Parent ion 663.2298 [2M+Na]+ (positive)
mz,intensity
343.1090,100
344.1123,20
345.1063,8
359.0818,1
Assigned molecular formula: C16H20N2O3S
MS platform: Bruker timsTOF Pro 2
Energy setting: 40 eV
CCS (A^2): 249.5
